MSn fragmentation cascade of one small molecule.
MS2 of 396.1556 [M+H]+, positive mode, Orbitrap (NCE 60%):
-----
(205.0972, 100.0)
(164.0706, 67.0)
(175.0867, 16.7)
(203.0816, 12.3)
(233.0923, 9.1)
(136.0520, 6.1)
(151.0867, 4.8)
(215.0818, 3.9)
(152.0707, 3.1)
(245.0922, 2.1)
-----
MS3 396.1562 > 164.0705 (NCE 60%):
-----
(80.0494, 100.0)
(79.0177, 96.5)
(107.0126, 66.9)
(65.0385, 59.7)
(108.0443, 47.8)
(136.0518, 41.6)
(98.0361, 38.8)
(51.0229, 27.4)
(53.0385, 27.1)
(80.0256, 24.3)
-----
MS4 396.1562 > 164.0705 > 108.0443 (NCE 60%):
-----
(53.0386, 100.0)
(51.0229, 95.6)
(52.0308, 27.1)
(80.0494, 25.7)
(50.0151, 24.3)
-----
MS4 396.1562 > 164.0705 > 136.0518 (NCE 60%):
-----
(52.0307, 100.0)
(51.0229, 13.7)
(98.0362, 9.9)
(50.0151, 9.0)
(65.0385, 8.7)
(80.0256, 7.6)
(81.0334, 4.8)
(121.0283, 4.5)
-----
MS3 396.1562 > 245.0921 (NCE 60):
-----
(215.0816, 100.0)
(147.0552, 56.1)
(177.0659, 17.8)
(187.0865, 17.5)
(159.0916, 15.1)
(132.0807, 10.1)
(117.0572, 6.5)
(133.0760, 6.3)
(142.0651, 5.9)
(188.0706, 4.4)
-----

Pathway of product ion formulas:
C21H22N3O5+ -(C12H12N2O3)-> C9H10NO2+ -(C3H4O)-> C6H6NO+
C21H22N3O5+ -(C12H12N2O3)-> C9H10NO2+ -(CH2N)-> C8H8O2+
C21H22N3O5+ -(C8H9NO2)-> C13H13N2O3+
Question: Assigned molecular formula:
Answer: C21H21N3O5
Question: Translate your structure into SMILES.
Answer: O=C(Nc1cnc2c(c1)COCC2)C1CC(=O)N(c2ccc3c(c2)OCCO3)C1
Question: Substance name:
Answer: 1-(2,3-dihydro-1,4-benzodioxin-6-yl)-5-oxo-N-{5H,7H,8H-pyrano[4,3-b]pyridin-3-yl}pyrrolidine-3-carboxamide
